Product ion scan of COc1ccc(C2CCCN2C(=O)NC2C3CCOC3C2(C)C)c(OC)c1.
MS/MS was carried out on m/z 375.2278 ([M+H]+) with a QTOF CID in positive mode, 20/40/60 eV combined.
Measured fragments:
Peak m/z, Height %, ion
70.0660, 100, C4H8N+
176.0849, 3, C11H12O2+
191.1074, 9, C12H15O2+
208.1332, 3, C12H18NO2+
237.1603, 80, C13H21N2O2+
375.2294, 3, C21H31N2O4+
CCS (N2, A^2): 268.4
